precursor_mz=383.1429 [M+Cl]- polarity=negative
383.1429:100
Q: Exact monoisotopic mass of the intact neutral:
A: 348.1732
Q: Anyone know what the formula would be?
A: C16H24N6OS
Q: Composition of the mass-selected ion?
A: C16H24ClN6OS-
Q: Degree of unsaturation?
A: 8
Q: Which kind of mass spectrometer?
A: Orbitrap ID-X
Q: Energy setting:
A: merged NCE 15/20/60
